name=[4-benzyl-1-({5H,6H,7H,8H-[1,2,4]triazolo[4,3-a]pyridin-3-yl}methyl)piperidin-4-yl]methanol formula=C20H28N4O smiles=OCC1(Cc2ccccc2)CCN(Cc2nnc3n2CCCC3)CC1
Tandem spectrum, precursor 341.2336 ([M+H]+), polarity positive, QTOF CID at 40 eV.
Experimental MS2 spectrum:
MZ 91.055 INT 5 = C7H7+ | MZ 96.081 INT 4 = C6H10N+ | MZ 109.089 INT 8 = C7H11N+ | MZ 173.097 INT 2 = C12H13O+ | MZ 200.144 INT 6 = C14H18N+ | MZ 218.154 INT 100 = C14H20NO+
CCS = 189.0
